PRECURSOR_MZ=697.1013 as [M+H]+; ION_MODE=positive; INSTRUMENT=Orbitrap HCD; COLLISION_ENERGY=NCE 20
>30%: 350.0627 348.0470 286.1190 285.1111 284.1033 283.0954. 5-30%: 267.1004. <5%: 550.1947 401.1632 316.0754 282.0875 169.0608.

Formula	C30H28N6O6S4
Name	Chaetocin
Smiles	CN1C(=O)C23CC4(C56CC78SSC(CO)(C(=O)N7C5Nc5ccccc56)N(C)C8=O)c5ccccc5NC4N2C(=O)C1(CO)SS3
